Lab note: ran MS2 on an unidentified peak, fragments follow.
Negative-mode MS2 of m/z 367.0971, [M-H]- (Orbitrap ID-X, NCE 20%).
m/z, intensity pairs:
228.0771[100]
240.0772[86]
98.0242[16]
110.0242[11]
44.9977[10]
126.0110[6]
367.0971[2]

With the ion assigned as [M-H]-, the free molecule has mass 367.0971 + 1.0073 = 368.1044.
Mass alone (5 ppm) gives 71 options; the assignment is C19H17ClN4O2, error +1.0 ppm, RDBE 13.
Interpretation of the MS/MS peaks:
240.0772 C13H10N3O2-, loss of C6H6ClN
228.0771 C12H10N3O2-, loss of C7H6ClN
126.0110 C6H5ClN-, loss of C13H11N3O2
110.0242 C5H4NO2-, loss of C14H12ClN3
98.0242 C4H4NO2-, loss of C15H12ClN3
Which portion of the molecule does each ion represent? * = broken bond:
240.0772 *CC(CC(*)=O)C(=O)NCc1nc2ccccc2[nH]1
228.0771 *C(=O)CC(*)C(=O)NCc1nc2ccccc2[nH]1
126.0110 *N(*)c1ccc(Cl)cc1
110.0242 *C(=O)C1CC(=O)N(*)C1
Final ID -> O=C(NCc1nc2ccccc2[nH]1)C1CC(=O)N(c2ccc(Cl)cc2)C1 | C19H17ClN4O2
